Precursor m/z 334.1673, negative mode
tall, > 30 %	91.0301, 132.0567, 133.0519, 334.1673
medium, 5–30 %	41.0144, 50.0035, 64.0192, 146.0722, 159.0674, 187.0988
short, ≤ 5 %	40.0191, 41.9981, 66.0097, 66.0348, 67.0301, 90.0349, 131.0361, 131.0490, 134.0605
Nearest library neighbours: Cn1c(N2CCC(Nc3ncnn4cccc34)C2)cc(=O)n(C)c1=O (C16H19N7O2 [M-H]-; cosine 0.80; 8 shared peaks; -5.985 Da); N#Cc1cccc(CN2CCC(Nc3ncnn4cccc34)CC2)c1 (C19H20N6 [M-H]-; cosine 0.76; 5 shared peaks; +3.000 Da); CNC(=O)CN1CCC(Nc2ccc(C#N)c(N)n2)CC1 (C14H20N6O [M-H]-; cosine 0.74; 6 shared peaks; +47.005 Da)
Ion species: [M-H]-
Possible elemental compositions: C19H21N5O (-0.1 ppm), C15H26FNO6 (+0.5 ppm), C14H21F4N5 (+3.8 ppm); 13 CHNOPSFCl formulas within 5 ppm
Anyone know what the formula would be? C19H21N5O
Fragmentation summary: 187.0988 C10H11N4-; 159.0674 C8H7N4-; 133.0519 C6H5N4-; 132.0567 C7H6N3-; 50.0035 C3N-
Which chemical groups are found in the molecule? amide, benzene ring, piperidine
Annotated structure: Cc1ccc(C(=O)N2CCC(Nc3ncnn4cccc34)CC2)cc1
Instrument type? Orbitrap ID-X, MSn scans merged into one pseudo-MS2
Energy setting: merged NCE 20/40/45/60
